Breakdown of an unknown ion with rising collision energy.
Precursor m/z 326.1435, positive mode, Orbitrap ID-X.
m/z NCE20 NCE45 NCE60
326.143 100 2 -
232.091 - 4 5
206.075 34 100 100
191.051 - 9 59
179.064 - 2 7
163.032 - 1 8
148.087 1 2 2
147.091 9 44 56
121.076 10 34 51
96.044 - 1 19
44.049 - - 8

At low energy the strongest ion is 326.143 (C17H20N5S+), but at high energy 206.075 (C10H12N3S+) outgrows it.
1. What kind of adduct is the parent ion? [M+H]+
2. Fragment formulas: 206.075 C10H12N3S+, 191.051 C9H9N3S+, 147.091 C9H11N2+, 121.076 C7H9N2+
3. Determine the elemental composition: C17H19N5S
4. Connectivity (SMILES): CCc1cc2c(N3CCN(c4ccccn4)CC3)ncnc2s1
